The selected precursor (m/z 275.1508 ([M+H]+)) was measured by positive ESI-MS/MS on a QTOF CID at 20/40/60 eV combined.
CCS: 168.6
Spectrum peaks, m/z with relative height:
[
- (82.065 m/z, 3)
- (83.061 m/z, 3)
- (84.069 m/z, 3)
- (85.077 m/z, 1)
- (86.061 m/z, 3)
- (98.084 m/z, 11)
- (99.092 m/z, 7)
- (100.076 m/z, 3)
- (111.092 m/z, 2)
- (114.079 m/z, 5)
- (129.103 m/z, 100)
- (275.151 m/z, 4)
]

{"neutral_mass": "274.1430", "precursor_ion": "C14H19N4O2+", "fragments": "129.103 C6H13N2O+, 114.079 C5H10N2O+, 100.076 C5H10NO+, 99.092 C5H11N2+, 98.084 C5H10N2+, 84.069 C4H8N2+, 83.061 C4H7N2+", "formula": "C14H18N4O2", "rdbe": "8", "groups": "alcohol; secondary amine; tertiary amine; benzene ring; piperazine", "smiles": "c1cccc(-c2noc(CN3CCNCC3CO)n2)c1"}
